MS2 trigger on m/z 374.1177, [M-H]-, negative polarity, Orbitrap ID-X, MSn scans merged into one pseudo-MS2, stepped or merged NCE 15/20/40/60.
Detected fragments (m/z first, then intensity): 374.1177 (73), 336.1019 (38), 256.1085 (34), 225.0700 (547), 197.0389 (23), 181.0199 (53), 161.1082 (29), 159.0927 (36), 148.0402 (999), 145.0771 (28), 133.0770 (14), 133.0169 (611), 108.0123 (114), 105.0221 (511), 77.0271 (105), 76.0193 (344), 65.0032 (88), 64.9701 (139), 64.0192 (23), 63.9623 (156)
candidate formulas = C18H21N3O4S (-0.8 ppm), C15H25ClF3NO2S (+0.8 ppm), C19H14FN7O (+1.6 ppm), C13H24F2NO7P (-2.3 ppm); 51 CHNOPSFCl formulas within 5 ppm
formula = C18H21N3O4S
precursor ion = C18H20N3O4S-
fragments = 225.0700 C10H13N2O2S-; 148.0402 C8H6NO2-; 133.0169 C7H3NO2-; 105.0221 C6H3NO-; 76.0193 C5H2N-
name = N-ethyl-1-[2-(5-methoxypyridin-2-yl)acetyl]-2,3-dihydro-1H-indole-6-sulfonamide
smiles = c12ccc(S(=O)(=O)NCC)cc1N(C(=O)Cc1ccc(OC)cn1)CC2
